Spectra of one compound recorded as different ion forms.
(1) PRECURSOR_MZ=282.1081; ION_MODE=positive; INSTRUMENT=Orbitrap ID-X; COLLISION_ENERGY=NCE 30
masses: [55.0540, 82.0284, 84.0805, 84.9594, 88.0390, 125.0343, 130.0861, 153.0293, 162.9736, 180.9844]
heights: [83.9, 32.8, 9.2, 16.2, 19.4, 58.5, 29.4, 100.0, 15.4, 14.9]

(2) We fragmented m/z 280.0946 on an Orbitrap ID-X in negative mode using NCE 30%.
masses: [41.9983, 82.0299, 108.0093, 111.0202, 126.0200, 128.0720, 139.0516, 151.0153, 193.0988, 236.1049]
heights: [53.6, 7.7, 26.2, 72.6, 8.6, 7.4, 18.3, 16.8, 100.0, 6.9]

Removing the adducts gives 281.1008 from 282.1081 as [M+H]+; 281.1019 from 280.0946 as [M-H]-.
1. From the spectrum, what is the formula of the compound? C12H15N3O5
2. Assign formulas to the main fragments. from the [M-H]- precursor, 151.0153 C6H3N2O3-; 126.0200 C5H4NO3-; 111.0202 C4H3N2O2-; 108.0093 C5H2NO2-; 41.9983 CNO-
3. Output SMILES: O=C(O)CN(CC1CC1)C(=O)Cn1ccc(=O)[nH]c1=O
4. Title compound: 2-[N-(cyclopropylmethyl)-2-(2,4-dioxo-1,2,3,4-tetrahydropyrimidin-1-yl)acetamido]acetic acid
